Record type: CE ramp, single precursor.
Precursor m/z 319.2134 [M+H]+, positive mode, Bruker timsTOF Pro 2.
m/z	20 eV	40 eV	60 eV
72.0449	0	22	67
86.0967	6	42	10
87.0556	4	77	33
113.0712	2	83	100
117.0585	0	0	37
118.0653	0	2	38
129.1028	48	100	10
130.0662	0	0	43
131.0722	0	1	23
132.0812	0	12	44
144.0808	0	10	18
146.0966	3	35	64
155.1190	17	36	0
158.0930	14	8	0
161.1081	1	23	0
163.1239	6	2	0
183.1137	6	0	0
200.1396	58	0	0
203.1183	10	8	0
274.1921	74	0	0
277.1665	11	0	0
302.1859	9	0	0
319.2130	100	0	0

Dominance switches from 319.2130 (C17H27N4O2+) to 113.0712 (C5H9N2O+) across the collision energy range.
Q: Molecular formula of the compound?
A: C17H26N4O2
Q: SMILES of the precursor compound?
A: CC(C)N(CC(N)=O)CC(=O)NCCN1CCc2ccccc21
